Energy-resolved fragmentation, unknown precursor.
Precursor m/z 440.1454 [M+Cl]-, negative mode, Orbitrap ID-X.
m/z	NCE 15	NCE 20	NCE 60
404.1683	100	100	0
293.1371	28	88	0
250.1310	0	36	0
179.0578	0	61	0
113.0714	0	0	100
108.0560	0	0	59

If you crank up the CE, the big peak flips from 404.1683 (C17H22N7O5-) to 113.0714 (C5H9N2O-).
{"formula": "C17H23N7O5", "class": "Amino acids, peptides, and analogues", "smiles": "N1C(=O)N(C)C(=O)CC1C(=O)NC(Cc1cnc[nH]1)C(=O)N1CCCC1C(N)=O", "name": "Taltirelin"}
